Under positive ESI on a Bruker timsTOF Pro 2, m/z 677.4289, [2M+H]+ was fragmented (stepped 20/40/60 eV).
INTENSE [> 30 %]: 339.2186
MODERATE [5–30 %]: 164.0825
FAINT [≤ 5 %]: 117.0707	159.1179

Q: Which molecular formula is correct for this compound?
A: C20H26N4O
Q: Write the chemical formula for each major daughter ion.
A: 339.2186 C20H27N4O+; 164.0825 C8H10N3O+; 159.1179 C12H15+
Q: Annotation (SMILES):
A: Cn1cc(NC(=O)NCC2CCc3ccccc3CC2)c(C2CC2)n1
